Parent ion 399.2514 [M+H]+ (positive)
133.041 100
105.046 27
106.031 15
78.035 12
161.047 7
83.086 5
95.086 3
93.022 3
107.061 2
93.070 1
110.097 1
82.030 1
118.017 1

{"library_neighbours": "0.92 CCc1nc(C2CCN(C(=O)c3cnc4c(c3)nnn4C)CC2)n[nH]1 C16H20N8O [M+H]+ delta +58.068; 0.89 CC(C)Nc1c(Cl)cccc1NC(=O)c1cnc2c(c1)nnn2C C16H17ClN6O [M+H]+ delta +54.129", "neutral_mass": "398.2430", "formula": "C21H30N6O2", "groups": "amide, pyridine", "smiles": "C=C(C)C(C)(C)C(=O)NC1CCCCCN(C(=O)c2cnc3c(c2)nnn3C)C1", "instrument": "Bruker timsTOF Pro 2", "collision_energy": "60 eV", "ccs": "204.9"}
